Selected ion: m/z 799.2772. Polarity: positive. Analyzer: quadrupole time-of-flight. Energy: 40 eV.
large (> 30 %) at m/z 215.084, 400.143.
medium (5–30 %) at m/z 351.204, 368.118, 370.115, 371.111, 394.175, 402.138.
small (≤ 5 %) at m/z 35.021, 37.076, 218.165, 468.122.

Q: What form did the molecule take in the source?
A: [2M+H]+
Q: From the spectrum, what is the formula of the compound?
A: C21H22ClN3O3
Q: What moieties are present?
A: amide, methoxy, benzene ring, pyrazole, aryl chloride
Q: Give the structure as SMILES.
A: COc1ccccc1-c1nn(C)cc1C(=O)NCC(OC)c1ccccc1Cl
